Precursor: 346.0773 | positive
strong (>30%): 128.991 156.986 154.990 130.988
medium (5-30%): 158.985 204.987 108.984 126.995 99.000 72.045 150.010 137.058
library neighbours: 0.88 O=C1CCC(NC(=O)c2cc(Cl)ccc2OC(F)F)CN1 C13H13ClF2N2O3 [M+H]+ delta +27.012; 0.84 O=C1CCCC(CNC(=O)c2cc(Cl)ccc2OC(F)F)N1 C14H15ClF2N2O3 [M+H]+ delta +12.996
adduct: [M+H]+
neutral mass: 345.0692
formula: C14H14ClF2N3O3
smiles: COc1c(NC(=O)c2cc(Cl)ccc2OC(F)F)c(C)nn1C
instrument: Bruker timsTOF Pro 2
collision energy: 60 eV
ccs: 176.1
